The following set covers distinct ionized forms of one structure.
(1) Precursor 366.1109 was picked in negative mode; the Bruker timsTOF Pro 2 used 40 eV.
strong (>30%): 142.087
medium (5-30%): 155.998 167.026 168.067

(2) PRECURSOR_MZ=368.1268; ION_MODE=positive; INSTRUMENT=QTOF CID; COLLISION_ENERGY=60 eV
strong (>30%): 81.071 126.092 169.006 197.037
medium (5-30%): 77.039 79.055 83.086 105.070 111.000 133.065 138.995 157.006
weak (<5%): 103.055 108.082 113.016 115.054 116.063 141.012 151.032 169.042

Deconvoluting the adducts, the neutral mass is 367.1182 from 366.1109 as [M-H]-; 367.1195 from 368.1268 as [M+H]+.
- what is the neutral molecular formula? C18H22ClNO5
- Give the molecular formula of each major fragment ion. from the [M-H]- precursor, 168.067 C8H10NO3-, 167.026 C9H8ClO-, 155.998 C7H5ClO2-, 142.087 C7H12NO2-
- Structure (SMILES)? O=C(Cc1cc(Cl)c2c(c1)OCCCO2)NC1CCC(C(=O)O)CC1
- Proposed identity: 4-[2-(9-chloro-3,4-dihydro-2H-1,5-benzodioxepin-7-yl)acetamido]cyclohexane-1-carboxylic acid
